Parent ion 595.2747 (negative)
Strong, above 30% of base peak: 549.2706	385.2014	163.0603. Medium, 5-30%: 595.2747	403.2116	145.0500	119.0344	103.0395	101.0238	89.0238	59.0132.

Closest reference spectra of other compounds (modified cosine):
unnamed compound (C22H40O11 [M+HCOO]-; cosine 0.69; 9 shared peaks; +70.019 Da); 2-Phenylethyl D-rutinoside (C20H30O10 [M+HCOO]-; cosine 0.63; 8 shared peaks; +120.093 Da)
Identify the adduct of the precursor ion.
[M+HCOO]-
MONOISOTOPIC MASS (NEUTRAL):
550.2778
What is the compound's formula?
C29H42O10
Q: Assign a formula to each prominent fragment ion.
549.2706 C29H41O10-, 385.2014 C23H29O5-, 163.0603 C6H11O5-
What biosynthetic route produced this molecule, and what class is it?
Terpenoids / Steroids
Write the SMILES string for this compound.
C1=C(C2CCC3(O)C4CCC5(O)CC(OC6OC(C)C(O)C(O)C6O)CCC5(C=O)C4CCC23C)COC1=O
Which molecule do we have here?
Convallatoxin
Detected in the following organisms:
Convallaria majalis, Antiaris toxicaria and others
Instrument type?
Orbitrap ID-X
Collision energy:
NCE 20%
